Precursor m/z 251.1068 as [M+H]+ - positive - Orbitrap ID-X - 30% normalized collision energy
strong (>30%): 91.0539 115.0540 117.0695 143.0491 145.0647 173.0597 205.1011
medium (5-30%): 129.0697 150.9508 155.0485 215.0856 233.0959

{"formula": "C17H14O2", "smiles": "O=C1OCC(c2ccccc2)=C1Cc1ccccc1", "name": "Ralfuranone L", "reported_from": "Ralstonia solanacearum"}
